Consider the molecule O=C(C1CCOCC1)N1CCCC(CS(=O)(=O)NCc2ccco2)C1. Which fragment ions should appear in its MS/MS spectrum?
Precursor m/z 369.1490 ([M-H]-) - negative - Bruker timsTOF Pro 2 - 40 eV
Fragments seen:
160.0074, 100%
369.1494, 26%
257.0963, 17%
274.1121, 14%
141.9972, 13%
63.9625, 8%
64.9700, 7%
114.9855, 3%
289.1221, 3%
Collision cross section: 183.9
